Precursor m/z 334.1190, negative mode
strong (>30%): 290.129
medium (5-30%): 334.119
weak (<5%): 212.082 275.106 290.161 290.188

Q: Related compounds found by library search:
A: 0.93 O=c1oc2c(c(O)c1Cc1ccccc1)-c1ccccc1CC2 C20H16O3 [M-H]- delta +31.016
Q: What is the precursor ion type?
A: [M-H]-
Q: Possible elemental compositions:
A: C11H21N5O5S (-0.2 ppm), C9H23F2N5O2S2 (+0.5 ppm), C10H23ClFN3O6 (+1.0 ppm), C19H17N3O3 (-2.1 ppm); 28 CHNOPSFCl formulas within 5 ppm
Q: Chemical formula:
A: C19H17N3O3
Q: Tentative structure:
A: CC(NC(=O)c1ccccc1C(=O)O)c1ccc(-n2ccnc2)cc1
Q: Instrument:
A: Orbitrap ID-X
Q: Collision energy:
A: 20% (normalized)
